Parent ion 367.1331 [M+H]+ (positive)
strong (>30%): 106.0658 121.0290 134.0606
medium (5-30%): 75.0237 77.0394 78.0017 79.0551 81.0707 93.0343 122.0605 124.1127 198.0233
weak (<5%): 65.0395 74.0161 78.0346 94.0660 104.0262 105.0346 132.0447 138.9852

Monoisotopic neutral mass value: 366.1249. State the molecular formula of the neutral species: C17H22N2O5S. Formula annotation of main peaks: 134.0606 C8H8NO+; 121.0290 C7H5O2+; 106.0658 C7H8N+. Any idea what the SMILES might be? CNS(=O)(=O)c1ccc(C(=O)N2C(C(=O)O)CC3CCCCC32)cc1. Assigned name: 1-[4-(methylsulfamoyl)benzoyl]-octahydro-1H-indole-2-carboxylic acid. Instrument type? Bruker timsTOF Pro 2. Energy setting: 60 eV. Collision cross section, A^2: 188.9.
